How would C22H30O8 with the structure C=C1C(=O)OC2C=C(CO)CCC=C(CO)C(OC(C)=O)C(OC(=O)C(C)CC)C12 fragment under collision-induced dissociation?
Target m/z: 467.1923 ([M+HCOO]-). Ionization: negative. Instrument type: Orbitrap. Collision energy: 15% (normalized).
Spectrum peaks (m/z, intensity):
```
'44.9981','562' = CHO2-
'59.0138','85' = C2H3O2-
'89.0245','62'
'101.0609','730' = C5H9O2-
'147.0666','50'
'227.0708','91'
'229.0864','999' = C14H13O3-
'231.1024','56' = C14H15O3-
'259.0965','952' = C15H15O4-
```
